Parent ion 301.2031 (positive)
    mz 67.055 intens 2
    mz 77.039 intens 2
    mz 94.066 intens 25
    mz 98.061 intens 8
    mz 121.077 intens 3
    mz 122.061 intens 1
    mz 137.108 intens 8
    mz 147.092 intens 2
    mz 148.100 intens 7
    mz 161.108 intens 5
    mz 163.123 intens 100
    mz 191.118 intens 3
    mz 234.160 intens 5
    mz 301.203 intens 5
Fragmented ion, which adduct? [M+H]+
Which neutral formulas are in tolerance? C14H25FN4O2 (-1.1 ppm), C17H24N4O (+2.7 ppm), C15H29N2O2P (-2.8 ppm), C17H32S2 (+4.3 ppm), C10H21FN10 (+7.8 ppm); 11 CHNOPSFCl formulas within 10 ppm
Give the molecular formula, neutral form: C17H24N4O
Determine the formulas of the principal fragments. 234.160 C13H20N3O+, 163.123 C10H15N2+, 161.108 C10H13N2+, 148.100 C9H12N2+, 137.108 C8H13N2+, 121.077 C7H9N2+, 98.061 C5H8NO+, 94.066 C6H8N+
Rings/DBs: 8
Structure, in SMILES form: CC(C)c1nc2c([nH]1)CC(C(=O)NCCn1cccc1)CC2
MS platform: Bruker timsTOF Pro 2
Which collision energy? 40 eV
CCS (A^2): 171.6
